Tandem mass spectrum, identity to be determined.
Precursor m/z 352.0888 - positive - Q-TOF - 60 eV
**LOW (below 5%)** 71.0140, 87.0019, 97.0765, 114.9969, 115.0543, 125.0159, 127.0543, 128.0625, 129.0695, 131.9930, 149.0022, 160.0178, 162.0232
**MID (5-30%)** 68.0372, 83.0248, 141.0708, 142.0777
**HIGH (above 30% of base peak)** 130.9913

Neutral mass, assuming [M+H]+: 352.0888 - 1.0073 = 351.0815 Da.
105 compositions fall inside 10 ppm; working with C16H18ClN3O2S (+2.0 ppm; RDBE 9).
Top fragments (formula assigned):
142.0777 C11H10+, loss of C5H9ClN3O2S
141.0708 C11H9+, loss of C5H10ClN3O2S
130.9913 C3H3N2O2S+, loss of C13H16ClN
125.0159 C7H6Cl+, loss of C9H13N3O2S; chlorobenzyl
115.0543 C9H7+, loss of C7H12ClN3O2S
68.0372 C3H4N2+, loss of C13H15ClNO2S
Bond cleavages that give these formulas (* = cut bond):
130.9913 *n1nccc1S(*)(=O)=O
68.0372 *c1ccnn1*
Formula C16H18ClN3O2S - structure CCn1nccc1S(=O)(=O)N1CC=C(c2ccccc2Cl)CC1.
